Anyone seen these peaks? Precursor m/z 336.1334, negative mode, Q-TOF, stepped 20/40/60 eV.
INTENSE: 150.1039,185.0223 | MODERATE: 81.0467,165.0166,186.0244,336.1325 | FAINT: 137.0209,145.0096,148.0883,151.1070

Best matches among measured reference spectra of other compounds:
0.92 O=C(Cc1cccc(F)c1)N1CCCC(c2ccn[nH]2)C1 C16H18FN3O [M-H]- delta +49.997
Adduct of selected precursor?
[M-H]-
Formula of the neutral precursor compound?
C17H18F3N3O
What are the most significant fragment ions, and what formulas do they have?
185.0223 C9H4F3O-, 165.0166 C9H3F2O-, 150.1039 C8H12N3-, 145.0096 C9H2FO-, 137.0209 C8H3F2-
Structure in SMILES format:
O=C(Cc1ccc(C(F)(F)F)cc1)N1CCCC(c2ccn[nH]2)C1
